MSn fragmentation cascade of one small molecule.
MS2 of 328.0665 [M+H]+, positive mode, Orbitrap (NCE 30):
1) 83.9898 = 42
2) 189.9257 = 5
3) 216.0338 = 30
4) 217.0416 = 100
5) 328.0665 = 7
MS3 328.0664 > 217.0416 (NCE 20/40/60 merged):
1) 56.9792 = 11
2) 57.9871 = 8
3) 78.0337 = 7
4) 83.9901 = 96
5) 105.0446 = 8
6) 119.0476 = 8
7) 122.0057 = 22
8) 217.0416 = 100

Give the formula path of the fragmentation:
C15H11FN5OS+ -(C6H4FO)-> C9H7N5S+
Chemical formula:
C15H10FN5OS
Assigned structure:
Fc1ccc(OCc2nnc3sc(-c4cccnc4)nn23)cc1
